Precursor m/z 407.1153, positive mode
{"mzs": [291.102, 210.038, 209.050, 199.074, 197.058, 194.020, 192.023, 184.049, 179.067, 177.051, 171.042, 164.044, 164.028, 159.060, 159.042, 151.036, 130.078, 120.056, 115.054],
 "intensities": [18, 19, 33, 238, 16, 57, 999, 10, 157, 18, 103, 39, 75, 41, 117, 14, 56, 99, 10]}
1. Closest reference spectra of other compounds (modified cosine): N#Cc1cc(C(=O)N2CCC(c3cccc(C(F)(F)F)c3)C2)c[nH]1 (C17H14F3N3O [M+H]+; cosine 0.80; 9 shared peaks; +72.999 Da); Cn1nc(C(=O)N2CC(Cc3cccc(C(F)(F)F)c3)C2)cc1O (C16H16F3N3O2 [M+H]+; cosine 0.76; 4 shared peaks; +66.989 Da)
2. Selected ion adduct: [M+H]+
3. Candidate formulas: C19H17F3N4OS (+1.2 ppm), C14H12F6N8 (-2.2 ppm), C9H18F4N10S2 (-3.3 ppm), C15H24FN4O2PS2 (+4.4 ppm), C19H25Cl2FO4 (-8.3 ppm); 203 CHNOPSFCl formulas within 10 ppm
4. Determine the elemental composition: C19H17F3N4OS
5. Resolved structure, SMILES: Cn1cc(-c2nc(C(=O)NCC3(c4cccc(C(F)(F)F)c4)CC3)cs2)cn1
6. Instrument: Bruker timsTOF Pro 2
7. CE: 40 eV
8. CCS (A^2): 192.2
